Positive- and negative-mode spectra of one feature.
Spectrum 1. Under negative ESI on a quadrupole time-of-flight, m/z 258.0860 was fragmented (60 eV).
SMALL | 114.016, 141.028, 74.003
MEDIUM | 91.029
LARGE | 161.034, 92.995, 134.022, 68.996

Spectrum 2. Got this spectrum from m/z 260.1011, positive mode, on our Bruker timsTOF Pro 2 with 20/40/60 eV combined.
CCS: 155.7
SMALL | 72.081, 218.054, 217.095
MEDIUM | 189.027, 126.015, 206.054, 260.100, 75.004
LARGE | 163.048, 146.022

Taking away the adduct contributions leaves 259.0933 from 258.0860 as [M-H]-; 259.0938 from 260.1011 as [M+H]+.
formula: C11H12F3N3O
fragments: from the [M-H]- precursor, 161.034 C6H4F3N2-; 91.029 C5H3N2-; 68.996 CF3-
smiles: O=C(NCC1CC1)Nc1cc(C(F)(F)F)ccn1
name: 3-(cyclopropylmethyl)-1-[4-(trifluoromethyl)pyridin-2-yl]urea
